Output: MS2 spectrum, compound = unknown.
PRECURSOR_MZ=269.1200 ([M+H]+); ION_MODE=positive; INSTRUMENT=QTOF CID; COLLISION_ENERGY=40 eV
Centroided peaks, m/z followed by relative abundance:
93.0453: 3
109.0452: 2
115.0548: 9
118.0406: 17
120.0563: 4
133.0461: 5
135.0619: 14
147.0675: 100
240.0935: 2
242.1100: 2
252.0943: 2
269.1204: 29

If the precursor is [M+H]+, then M = 269.1200 - 1.0073 = 268.1127 Da.
Mass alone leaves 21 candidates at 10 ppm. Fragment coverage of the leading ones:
C15H13FN4 +1.1 ppm, 100%
C12H14F2N4O -3.1 ppm, 99%
C10H16N6OS +7.8 ppm, 85%
The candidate C15H13FN4 wins on explained fragment intensity; error +1.1 ppm, RDBE 11.
Explaining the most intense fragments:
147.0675 C7H7N4+, loss of C8H7F
135.0619 C9H8F+, loss of C6H6N4
133.0461 C9H6F+, loss of C6H8N4
120.0563 C6H6N3+, loss of C9H8FN
118.0406 C6H4N3+, loss of C9H10FN
115.0548 C9H7+, loss of C6H7FN4
Pieces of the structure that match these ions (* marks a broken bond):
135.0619 *CCc1cccc(F)c1C*
133.0461 *CCc1cccc(F)c1C*
120.0563 *c1ncnc2[nH]ccc12
118.0406 *c1ncnc2[nH]ccc12
Compound: 8-fluoro-2-{7H-pyrrolo[2,3-d]pyrimidin-4-yl}-1,2,3,4-tetrahydroisoquinoline. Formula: C15H13FN4. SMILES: Fc1cccc2c1CN(c1ncnc3[nH]ccc13)CC2.
